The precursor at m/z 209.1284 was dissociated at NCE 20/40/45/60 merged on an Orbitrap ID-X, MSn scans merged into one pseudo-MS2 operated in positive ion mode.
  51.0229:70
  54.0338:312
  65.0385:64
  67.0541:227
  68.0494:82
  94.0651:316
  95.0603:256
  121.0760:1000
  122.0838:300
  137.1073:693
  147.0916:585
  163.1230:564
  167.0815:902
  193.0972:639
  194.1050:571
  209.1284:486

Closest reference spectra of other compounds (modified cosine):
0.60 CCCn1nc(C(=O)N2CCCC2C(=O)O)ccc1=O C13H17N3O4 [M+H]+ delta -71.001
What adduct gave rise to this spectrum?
[M+H]+
Which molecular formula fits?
C11H16N2O2
Give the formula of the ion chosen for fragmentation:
C11H17N2O2+
Which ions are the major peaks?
193.0972 C10H13N2O2+, 167.0815 C8H11N2O2+, 147.0916 C9H11N2+, 137.1073 C8H13N2+, 121.0760 C7H9N2+
Observed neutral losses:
C3H6 (propene) to 167.0815
Sum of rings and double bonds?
5
Output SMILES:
CC(C)c1nc2c([nH]1)CC(C(=O)O)CC2
